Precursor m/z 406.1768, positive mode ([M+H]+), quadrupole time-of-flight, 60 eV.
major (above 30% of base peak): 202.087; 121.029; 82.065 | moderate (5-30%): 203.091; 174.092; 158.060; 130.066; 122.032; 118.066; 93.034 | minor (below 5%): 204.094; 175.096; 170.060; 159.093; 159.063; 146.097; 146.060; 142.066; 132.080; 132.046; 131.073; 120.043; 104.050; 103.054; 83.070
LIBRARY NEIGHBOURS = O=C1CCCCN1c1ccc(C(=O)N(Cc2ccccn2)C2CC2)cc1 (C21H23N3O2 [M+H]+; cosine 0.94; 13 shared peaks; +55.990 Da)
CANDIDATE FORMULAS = C15H25ClFN7O3 (+0.9 ppm), C23H23N3O4 (+1.6 ppm), C21H22F3N3O2 (+7.7 ppm); 121 CHNOPSFCl formulas within 10 ppm
FORMULA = C23H23N3O4
FRAGMENTS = 202.087 C12H12NO2+; 174.092 C11H12NO+; 158.060 C10H8NO+; 130.066 C9H8N+; 82.065 C5H8N+
DIAGNOSTIC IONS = 130.066 = indolylmethyl (quinolinium)
SMILES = O=C(NC(Cc1c[nH]c2ccccc12)C(=O)O)c1ccc(N2CCCCC2=O)cc1
